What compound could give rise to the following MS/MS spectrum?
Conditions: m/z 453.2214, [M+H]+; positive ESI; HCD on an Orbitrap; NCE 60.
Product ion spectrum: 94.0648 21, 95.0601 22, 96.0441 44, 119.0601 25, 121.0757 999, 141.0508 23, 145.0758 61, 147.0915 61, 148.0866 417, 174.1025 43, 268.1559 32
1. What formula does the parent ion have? C24H27F2N6O+
2. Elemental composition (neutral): C24H26F2N6O
3. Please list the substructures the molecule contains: amide, aniline nitrogen, benzene ring, pyridine, piperazine, aryl fluoride
4. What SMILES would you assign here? CC(NC(=O)CCc1ccc(F)c(F)c1)c1cncc(N2CCN(c3ccccn3)CC2)n1
